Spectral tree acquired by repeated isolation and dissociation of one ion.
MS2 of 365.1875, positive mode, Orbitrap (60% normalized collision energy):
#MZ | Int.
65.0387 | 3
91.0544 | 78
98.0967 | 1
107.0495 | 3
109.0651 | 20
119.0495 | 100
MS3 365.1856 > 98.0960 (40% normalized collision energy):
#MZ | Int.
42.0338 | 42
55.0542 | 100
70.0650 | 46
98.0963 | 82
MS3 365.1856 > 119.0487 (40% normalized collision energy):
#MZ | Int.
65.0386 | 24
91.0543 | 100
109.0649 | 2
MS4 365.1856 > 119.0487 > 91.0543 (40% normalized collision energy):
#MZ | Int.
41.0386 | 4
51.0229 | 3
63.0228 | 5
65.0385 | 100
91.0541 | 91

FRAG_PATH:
C22H25N2O3+ -(C16H13NO3)-> C6H12N+
C22H25N2O3+ -(C14H18N2O2)-> C8H7O+ -(CO)-> C7H7+
Adduct: [M+H]+
Formula: C22H24N2O3
Smiles: Cc1ccccc1C(=O)NC1CCN(C(=O)C2COc3ccccc32)CC1
